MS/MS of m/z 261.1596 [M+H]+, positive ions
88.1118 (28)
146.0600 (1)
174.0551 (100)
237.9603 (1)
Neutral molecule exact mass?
260.1525
Neutral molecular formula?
C15H20N2O2
Structural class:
Indolyl carboxylic acids and derivatives
Proposed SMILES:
CC(C)CCNC(C(=O)O)c1c[nH]c2ccccc12
MS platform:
Orbitrap ID-X
Collision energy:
NCE 15%
